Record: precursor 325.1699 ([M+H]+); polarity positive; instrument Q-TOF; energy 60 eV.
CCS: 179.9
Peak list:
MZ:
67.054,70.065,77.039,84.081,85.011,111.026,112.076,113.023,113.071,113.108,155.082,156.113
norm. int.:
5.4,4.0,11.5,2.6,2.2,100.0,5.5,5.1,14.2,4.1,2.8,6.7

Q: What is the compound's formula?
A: C15H24N4O2S
Q: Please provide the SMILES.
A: CC(=O)N1CCN(CCNC(=O)NCc2sccc2C)CC1
